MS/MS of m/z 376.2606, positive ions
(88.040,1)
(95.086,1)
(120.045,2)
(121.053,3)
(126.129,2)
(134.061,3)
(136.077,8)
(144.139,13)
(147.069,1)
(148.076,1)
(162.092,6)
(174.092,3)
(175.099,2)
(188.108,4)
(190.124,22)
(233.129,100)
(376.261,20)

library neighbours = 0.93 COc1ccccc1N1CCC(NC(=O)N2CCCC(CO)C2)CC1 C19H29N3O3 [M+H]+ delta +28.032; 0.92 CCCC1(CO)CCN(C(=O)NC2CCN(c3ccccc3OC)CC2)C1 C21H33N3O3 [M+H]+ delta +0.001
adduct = [M+H]+
neutral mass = 375.2522
formula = C21H33N3O3
precursor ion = C21H34N3O3+
fragments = 233.129 C13H17N2O2+, 190.124 C12H16NO+, 162.092 C10H12NO+, 144.139 C8H18NO+, 136.077 C8H10NO+
smiles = c1cccc(N2CCC(NC(=O)N(C)CC3CCCCC3O)CC2)c1OC
instrument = Bruker timsTOF Pro 2
collision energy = 20/40/60 eV combined
ccs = 194.7
